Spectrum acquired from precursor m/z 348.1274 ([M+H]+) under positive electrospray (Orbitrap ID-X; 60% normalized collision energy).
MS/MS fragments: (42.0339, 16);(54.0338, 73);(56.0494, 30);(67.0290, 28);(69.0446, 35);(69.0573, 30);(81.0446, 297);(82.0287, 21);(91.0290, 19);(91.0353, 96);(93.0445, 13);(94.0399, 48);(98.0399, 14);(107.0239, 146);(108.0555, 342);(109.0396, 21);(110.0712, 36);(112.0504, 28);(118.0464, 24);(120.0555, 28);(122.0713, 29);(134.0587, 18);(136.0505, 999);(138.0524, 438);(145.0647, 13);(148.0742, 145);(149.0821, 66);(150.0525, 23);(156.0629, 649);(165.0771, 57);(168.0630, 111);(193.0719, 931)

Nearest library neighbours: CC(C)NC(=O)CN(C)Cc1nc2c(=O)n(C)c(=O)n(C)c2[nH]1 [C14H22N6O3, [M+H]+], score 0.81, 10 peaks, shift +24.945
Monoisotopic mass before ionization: 347.1205
Candidate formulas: C11H21N7O2S2 (+0.9 ppm), C13H16F3N5O3 (-1.2 ppm), C15H20ClF2N3O2 (-3.1 ppm), C10H17N7O7 (+3.4 ppm); 34 CHNOPSFCl formulas within 5 ppm
Q: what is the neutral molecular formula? C13H16F3N5O3
Interpreted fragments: 193.0719 C8H9N4O2+; 168.0630 C6H9F3NO+; 156.0629 C5H9F3NO+; 149.0821 C7H9N4+; 148.0742 C7H8N4+; 138.0524 C5H7F3N+; 91.0353 C4H5F2+; 54.0338 C3H4N+
Proposed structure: Cn1c(=O)c2[nH]c(CN3CCC(O)(C(F)(F)F)C3)nc2n(C)c1=O
